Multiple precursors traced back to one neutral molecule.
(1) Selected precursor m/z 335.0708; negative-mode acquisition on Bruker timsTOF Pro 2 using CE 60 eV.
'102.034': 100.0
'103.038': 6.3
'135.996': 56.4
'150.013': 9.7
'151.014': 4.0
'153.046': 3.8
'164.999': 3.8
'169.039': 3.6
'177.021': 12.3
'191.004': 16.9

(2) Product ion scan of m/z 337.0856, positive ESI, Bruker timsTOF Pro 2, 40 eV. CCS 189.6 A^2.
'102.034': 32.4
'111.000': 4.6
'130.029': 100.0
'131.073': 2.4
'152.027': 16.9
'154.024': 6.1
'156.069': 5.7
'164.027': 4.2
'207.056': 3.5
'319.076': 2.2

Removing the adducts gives 336.0781 from 335.0708 as [M-H]-, 336.0783 from 337.0856 as [M+H]+.
formula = C18H13ClN4O
fragments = from the [M+H]+ precursor, 156.069 C10H8N2+, 130.029 C8H4NO+, 111.000 C6H4Cl+, 102.034 C7H4N+
smiles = Cc1c(NC(=O)c2cccc(C#N)c2)cnn1-c1ccc(Cl)cc1
